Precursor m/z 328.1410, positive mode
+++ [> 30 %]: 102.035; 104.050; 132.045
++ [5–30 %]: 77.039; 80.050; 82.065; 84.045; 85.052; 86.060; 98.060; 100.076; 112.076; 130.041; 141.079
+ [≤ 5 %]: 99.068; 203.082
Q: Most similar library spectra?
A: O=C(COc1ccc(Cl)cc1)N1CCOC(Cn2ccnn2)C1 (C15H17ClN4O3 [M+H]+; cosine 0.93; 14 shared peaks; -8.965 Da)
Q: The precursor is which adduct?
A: [M+H]+
Q: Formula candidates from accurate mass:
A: C16H17N5O3 (+1.8 ppm), C8H18F5N5O3 (+2.3 ppm), C13H24ClF2N3S (-3.1 ppm), C12H21F3N3O2P (+4.2 ppm), C10H19F2N5O5 (-5.2 ppm); 40 CHNOPSFCl formulas within 10 ppm
Q: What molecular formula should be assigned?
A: C16H17N5O3
Q: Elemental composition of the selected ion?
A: C16H18N5O3+
Q: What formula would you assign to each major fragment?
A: 141.079 C5H9N4O+; 132.045 C8H6NO+; 112.076 C6H10NO+; 104.050 C7H6N+; 102.035 C7H4N+
Q: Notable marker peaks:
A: 100.076 = methylene-morpholinium; 77.039 = phenyl
Q: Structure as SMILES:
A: O(CC(=O)N1CCOC(Cn2ccnn2)C1)c1ccc(C#N)cc1
Q: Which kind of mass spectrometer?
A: Bruker timsTOF Pro 2
Q: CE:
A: 40 eV
Q: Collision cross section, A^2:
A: 167.9
